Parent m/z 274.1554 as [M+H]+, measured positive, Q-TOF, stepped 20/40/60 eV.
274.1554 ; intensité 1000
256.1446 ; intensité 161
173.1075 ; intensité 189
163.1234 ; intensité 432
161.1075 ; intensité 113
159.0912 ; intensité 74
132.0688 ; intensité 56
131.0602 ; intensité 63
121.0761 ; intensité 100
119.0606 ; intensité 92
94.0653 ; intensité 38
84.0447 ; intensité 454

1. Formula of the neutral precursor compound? C15H19N3O2
2. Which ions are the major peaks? 256.1446 C15H18N3O+, 173.1075 C11H13N2+, 163.1234 C10H15N2+, 161.1075 C10H13N2+, 84.0447 C4H6NO+
3. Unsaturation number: 8
4. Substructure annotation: amide; lactam; aniline nitrogen; benzene ring; pyrrolidine
5. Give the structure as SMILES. O=C1CCC(C(=O)Nc2ccccc2N2CCCC2)N1
6. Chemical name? 5-oxo-N-[2-(pyrrolidin-1-yl)phenyl]pyrrolidine-2-carboxamide
